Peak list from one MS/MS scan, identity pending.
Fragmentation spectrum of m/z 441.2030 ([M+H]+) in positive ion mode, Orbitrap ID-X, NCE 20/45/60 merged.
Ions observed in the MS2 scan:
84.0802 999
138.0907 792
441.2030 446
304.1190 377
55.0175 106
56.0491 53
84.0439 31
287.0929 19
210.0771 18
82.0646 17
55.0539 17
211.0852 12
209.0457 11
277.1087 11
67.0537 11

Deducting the [M+H]+ adduct from the precursor gives 441.2030 - 1.0073 = 440.1957 Da.
formula_candidates=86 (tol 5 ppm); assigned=C25H24N6O2; error=-0.8 ppm; rdbe=17
Working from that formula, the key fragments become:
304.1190 C17H14N5O+, loss of C8H11NO
138.0907 C8H12NO+, loss of C17H13N5O
84.0802 C5H10N+, loss of C20H15N5O2; tetrahydropyridinium (piperidine type)
84.0439 C4H6NO+, loss of C21H19N5O
56.0491 C3H6N+, loss of C22H19N5O2
55.0175 C3H3O+, loss of C22H22N6O
Substructures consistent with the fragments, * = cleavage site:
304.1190 *n1nc(-c2ccc(Oc3ccccc3)cc2)c2c(N)ncnc21
138.0907 *C1CCCN(C(=O)C=C)C1
84.0802 *C1CCCN(*)C1
55.0175 *C(=O)C=C
Compound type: Benzene and substituted derivatives / Diphenylethers
The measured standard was Ibrutinib (C25H24N6O2), SMILES C1CCC(n2nc(-c3ccc(Oc4ccccc4)cc3)c3c(N)ncnc32)CN1C(=O)C=C.
